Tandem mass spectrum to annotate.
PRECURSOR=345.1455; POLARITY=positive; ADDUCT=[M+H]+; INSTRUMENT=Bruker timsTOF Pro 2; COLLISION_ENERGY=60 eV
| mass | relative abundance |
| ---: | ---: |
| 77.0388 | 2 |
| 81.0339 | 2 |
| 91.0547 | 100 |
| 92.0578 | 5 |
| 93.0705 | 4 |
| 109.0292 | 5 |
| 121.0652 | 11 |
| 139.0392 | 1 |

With [M+H]+ as the ion type, we get M = 345.1455 - 1.0073 = 344.1382.
Filtering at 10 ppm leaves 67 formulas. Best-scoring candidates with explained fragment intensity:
C15H21FN2O6 -0.4 ppm, 100%
C11H20N8O3S +0.9 ppm, 100%
C18H20N2O5 +2.9 ppm, 100%
Fragment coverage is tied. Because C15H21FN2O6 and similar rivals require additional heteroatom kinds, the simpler C18H20N2O5 is chosen (+2.9 ppm; RDBE 10).
Candidate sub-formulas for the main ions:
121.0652 C8H9O+, loss of C10H12N2O4
109.0292 C6H5O2+, loss of C12H16N2O3
93.0705 C7H9+, loss of C11H12N2O5
91.0547 C7H7+, loss of C11H14N2O5; benzyl/tropylium
Compound: c1cccc(OC)c1CNC(=O)NCCOc1ccc2c(c1)OCO2; Formula: C18H20N2O5
